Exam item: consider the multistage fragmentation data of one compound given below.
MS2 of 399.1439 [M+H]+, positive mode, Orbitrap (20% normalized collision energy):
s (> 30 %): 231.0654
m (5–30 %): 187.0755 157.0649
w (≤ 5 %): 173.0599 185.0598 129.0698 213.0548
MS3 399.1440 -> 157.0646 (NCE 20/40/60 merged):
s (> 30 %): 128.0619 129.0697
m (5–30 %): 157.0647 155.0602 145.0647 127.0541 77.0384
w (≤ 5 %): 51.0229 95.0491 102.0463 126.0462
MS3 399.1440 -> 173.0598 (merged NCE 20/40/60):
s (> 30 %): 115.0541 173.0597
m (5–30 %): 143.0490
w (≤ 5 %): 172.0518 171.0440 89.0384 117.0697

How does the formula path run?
C22H23O7+ -(C11H14O6)-> C11H9O+
C22H23O7+ -(C11H14O5)-> C11H9O2+
{"formula": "C22H22O7", "np_class": "Shikimates and Phenylpropanoids; Lignans; Arylnaphthalene and aryltetralin lignans", "name": "Deoxypodophyllotoxin", "smiles": "c1(OC)cc(C2c3cc4c(cc3CC3COC(=O)C32)OCO4)cc(OC)c1OC"}
